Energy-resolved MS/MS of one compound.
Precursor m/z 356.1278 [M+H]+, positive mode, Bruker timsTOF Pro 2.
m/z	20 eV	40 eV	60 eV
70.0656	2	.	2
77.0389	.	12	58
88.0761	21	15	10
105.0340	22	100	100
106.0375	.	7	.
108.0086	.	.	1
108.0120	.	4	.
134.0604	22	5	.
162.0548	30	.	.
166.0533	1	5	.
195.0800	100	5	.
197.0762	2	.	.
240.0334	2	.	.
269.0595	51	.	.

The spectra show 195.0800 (C6H15N2O3S+) as the strongest signal at low energy, with 105.0340 (C7H5O+) taking its place at high energy.
{"fragments": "269.0595 C11H13N2O4S+; 195.0800 C6H15N2O3S+; 162.0548 C9H8NO2+; 134.0604 C8H8NO+; 105.0340 C7H5O+; 88.0761 C4H10NO+; 77.0389 C6H5+", "formula": "C15H21N3O5S", "smiles": "O=C(CNC(=O)c1ccccc1)NCCS(=O)(=O)N1CCOCC1"}
